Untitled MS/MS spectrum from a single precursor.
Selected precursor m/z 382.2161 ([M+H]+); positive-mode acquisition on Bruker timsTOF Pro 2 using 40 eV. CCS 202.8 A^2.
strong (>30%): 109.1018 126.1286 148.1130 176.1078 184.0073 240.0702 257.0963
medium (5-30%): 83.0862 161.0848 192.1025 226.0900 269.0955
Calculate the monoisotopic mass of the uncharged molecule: 381.2086. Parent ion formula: C19H32N3O3S+. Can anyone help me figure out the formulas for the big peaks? 240.0702 C11H14NO3S+; 184.0073 C7H6NO3S+; 176.1078 C11H14NO+; 148.1130 C10H14N+; 126.1286 C8H16N+. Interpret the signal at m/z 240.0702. C11H14NO3S+. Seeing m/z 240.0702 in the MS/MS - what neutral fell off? C8H18N2. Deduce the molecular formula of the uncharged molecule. C19H31N3O3S. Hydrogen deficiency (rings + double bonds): 6. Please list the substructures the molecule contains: amide; primary amine; sulfonamide; benzene ring. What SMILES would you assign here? c1(S(=O)(=O)NC(CN)C2CCCCC2)ccc(C(=O)N(CC)CC)cc1.
